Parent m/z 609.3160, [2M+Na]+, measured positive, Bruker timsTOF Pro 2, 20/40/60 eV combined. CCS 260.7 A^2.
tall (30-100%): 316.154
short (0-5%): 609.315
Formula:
C17H19N5
Peak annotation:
316.154 C17H19N5Na+
